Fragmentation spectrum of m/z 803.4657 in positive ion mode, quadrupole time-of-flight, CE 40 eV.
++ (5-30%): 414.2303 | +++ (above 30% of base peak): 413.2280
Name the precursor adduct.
[2M+Na]+
What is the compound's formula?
C19H30N6O3
Formula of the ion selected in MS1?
C38H60N12NaO6+
